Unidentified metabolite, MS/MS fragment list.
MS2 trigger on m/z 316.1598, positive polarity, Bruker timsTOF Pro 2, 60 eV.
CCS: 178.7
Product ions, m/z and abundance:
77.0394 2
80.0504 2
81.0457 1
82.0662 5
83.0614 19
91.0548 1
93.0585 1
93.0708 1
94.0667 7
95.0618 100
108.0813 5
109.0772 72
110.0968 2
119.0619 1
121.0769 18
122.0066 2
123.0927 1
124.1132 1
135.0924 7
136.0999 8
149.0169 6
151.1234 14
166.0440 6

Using [M+H]+, the arithmetic 316.1598 - 1.0073 gives 315.1525 Da for M.
Within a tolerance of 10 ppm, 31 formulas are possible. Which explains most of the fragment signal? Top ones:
C13H22FN5OS -1.2 ppm, 100%
C16H21N5S +2.4 ppm, 100%
C13H19F2N5O2 +5.8 ppm, 100%
C18H22ClN3 +7.3 ppm, 99%
Tie-break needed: C16H21N5S = C13H19F2N5O2 on fragment coverage. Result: C16H21N5S (+2.4 ppm, RDBE 9).
Which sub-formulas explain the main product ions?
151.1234 C9H15N2+, loss of C7H7N3S
136.0999 C8H12N2+, loss of C8H10N3S
135.0924 C8H11N2+, loss of C8H11N3S
95.0618 C5H7N2+, loss of C11H15N3S
83.0614 C4H7N2+, loss of C12H15N3S
Spectrum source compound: Cc1csc2ncnc(NC(c3cnn(C)c3)C(C)(C)C)c12, C16H21N5S.
